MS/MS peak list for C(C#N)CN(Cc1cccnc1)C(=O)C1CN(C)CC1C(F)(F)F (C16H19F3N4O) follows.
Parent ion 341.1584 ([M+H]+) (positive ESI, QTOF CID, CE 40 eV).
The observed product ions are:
strong (>30%): 152.069 [C6H9F3N+]
medium (5-30%): 92.050 137.022 [C5H4F3O+] 180.064 [C7H9F3NO+]
weak (<5%): 94.066 103.036 [C5H5F2+] 109.027 [C4H4F3+] 112.056 150.053 [C6H7F3N+] 162.103 248.101 [C10H13F3N3O+]
